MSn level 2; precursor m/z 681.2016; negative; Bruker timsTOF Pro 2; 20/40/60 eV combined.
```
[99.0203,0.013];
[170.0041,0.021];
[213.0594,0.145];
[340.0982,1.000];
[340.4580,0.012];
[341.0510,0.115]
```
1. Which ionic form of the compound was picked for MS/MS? [2M-H]-
2. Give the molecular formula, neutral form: C14H19N3O5S
3. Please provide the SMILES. Cc1cc(S(=O)(=O)NCCc2nc(=O)o[nH]2)ccc1OC(C)C
